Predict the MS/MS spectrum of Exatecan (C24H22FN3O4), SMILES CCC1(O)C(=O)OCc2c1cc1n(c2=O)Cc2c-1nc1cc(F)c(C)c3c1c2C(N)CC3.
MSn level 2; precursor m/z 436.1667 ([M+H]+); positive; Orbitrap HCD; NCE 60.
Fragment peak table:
peaks:
  318.1166: 100  # C20H15FN2O+
  303.0930: 93  # C19H12FN2O+
  375.1508: 81  # C23H20FN2O2+
  316.1009: 77  # C20H13FN2O+
  317.1088: 74  # C20H14FN2O+
  344.0958: 66  # C21H13FN2O2+
  360.1270: 56  # C22H17FN2O2+
  390.1014: 51  # C22H15FN2O4+
  331.0878: 48  # C20H12FN2O2+
  290.1217: 47  # C19H15FN2+
  345.1031: 33  # C21H14FN2O2+
  289.1140: 28  # C19H14FN2+
